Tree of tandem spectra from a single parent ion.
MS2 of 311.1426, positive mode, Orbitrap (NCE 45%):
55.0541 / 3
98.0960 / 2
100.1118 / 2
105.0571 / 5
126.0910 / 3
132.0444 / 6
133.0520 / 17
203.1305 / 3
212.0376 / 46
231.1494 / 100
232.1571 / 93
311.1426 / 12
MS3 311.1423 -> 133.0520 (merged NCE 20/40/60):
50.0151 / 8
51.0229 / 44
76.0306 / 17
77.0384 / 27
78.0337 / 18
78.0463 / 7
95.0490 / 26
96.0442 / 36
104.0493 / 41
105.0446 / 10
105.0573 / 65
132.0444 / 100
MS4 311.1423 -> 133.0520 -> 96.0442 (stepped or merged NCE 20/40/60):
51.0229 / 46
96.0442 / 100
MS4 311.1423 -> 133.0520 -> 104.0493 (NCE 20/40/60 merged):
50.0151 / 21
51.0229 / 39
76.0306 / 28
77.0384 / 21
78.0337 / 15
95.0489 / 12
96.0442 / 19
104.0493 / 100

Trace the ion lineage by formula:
C15H23N2O3S+ -(C7H16NO2S)-> C8H7NO+ -(C3H)-> C5H6NO+
C15H23N2O3S+ -(C7H16NO2S)-> C8H7NO+ -(CHO)-> C7H6N+
- What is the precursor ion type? [M+H]+
- Which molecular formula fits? C15H22N2O3S
- Resolved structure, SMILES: CN(c1ccc(C(=O)N2CCCCCC2)cc1)S(C)(=O)=O
